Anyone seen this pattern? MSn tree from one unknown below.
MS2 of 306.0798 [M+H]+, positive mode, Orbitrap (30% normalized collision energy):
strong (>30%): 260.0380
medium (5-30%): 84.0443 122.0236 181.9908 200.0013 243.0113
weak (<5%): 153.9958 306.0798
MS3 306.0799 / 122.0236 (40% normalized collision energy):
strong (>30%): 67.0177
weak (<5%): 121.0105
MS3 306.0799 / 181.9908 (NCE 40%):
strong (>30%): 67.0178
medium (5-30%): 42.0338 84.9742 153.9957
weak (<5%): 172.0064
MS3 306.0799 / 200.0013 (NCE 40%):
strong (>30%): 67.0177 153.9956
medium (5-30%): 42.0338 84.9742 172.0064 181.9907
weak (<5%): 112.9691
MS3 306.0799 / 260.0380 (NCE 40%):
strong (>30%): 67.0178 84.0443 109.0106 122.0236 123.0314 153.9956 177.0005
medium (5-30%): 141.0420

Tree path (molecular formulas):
C15H16NO4S+, minus C9H12O2S gives C6H4NO2+
C15H16NO4S+, minus C8H12O gives C7H4NO3S+
C15H16NO4S+, minus C8H10 gives C7H6NO4S+
C15H16NO4S+, minus C2H6O gives C13H10NO3S+
Question: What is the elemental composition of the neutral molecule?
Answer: C15H15NO4S
Question: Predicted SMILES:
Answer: CCOC(=O)c1c(C)[nH]c(=O)c(Sc2ccccc2)c1O
